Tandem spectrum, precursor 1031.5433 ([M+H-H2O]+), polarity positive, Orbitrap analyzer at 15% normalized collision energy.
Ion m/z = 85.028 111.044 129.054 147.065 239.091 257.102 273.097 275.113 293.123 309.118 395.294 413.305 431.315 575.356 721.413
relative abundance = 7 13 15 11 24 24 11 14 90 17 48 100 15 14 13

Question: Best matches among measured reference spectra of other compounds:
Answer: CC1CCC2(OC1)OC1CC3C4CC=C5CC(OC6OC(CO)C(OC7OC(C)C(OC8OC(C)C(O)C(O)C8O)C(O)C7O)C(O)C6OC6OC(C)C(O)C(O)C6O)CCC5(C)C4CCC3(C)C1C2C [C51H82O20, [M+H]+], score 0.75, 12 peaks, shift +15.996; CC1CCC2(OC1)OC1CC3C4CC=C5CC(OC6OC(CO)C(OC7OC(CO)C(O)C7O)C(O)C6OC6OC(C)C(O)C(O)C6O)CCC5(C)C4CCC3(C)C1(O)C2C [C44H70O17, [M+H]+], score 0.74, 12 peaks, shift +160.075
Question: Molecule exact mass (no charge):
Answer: 1048.5454
Question: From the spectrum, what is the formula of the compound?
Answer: C51H84O22
Question: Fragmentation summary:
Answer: 309.118 C12H21O9+, 293.123 C12H21O8+, 129.054 C6H9O3+
Question: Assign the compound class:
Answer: Lipids and lipid-like molecules > Steroids and steroid derivatives
Question: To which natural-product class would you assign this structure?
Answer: Terpenoids / Steroids / Furostane steroids
Question: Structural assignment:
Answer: COC1(CCC(C)COC2OC(CO)C(O)C(O)C2O)OC2CC3C4CC=C5CC(OC6OC(CO)C(OC7OC(CO)C(O)C7O)C(OC7OC(C)C(O)C(O)C7O)C6O)CCC5(C)C4CCC3(C)C2C1C
Question: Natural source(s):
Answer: Paris polyphylla
